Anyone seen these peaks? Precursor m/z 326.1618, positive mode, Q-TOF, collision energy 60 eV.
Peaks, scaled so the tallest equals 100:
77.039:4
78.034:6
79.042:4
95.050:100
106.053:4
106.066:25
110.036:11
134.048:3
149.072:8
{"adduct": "[M+H]+", "formula": "C17H19N5O2", "smiles": "c1cc(C)oc1Cn1nccc1NC(=O)NC(C)c1cccnc1"}
